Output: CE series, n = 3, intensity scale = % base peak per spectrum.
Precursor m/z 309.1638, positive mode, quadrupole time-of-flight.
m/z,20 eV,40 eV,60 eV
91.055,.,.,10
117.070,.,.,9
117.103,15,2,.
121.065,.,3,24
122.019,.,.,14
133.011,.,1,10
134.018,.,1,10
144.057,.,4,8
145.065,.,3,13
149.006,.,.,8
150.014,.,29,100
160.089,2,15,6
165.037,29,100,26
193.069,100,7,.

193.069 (C11H13OS+) is most intense at low collision energy but is overtaken by 150.014 (C8H6OS+) at high collision energy.
{"adduct": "[M+H]+", "fragments": "193.069 C11H13OS+; 165.037 C9H9OS+; 160.089 C11H12O+; 150.014 C8H6OS+; 145.065 C10H9O+; 134.018 C8H6S+; 122.019 C7H6S+; 121.065 C8H9O+", "formula": "C16H24N2O2S", "name": "N-ethyl-2-[(7-methoxy-2,3,4,5-tetrahydro-1-benzothiepin-5-yl)amino]-N-methylacetamide", "smiles": "CCN(C)C(=O)CNC1CCCSc2ccc(OC)cc21"}
